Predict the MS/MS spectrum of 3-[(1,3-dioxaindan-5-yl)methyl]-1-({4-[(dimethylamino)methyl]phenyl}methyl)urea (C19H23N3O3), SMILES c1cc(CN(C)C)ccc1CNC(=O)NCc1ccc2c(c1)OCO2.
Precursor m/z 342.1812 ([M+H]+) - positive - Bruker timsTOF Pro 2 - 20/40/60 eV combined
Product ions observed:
low | 79.054	105.034	120.081	146.061	254.118
mid | 77.039	91.055	176.035	342.182
high | 135.044	297.125
CCS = 173.4
